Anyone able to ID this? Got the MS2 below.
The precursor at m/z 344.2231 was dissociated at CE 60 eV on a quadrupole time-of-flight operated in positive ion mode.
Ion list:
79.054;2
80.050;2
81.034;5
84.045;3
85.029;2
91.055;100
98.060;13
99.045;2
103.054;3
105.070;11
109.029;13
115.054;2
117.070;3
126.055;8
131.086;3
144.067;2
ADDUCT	[M+H]+
FORMULA	C21H29NO3
GROUPS	lactone, amide, benzene ring
NAME	N-(1-cyclohexyl-3-phenylpropan-2-yl)-2-(5-oxooxolan-3-yl)acetamide
SMILES	O=C(CC1COC(=O)C1)NC(Cc1ccccc1)CC1CCCCC1
